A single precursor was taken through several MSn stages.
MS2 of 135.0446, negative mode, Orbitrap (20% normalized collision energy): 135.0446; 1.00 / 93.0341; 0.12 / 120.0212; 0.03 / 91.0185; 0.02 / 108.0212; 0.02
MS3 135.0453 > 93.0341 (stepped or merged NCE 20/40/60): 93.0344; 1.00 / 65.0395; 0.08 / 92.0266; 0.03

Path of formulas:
C8H7O2- -(C2H2O)-> C6H5O-
Precursor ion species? [M-H]-. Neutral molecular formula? C8H8O2. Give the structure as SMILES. CC(=O)c1ccc(O)cc1. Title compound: 4'-Hydroxyacetophenone.
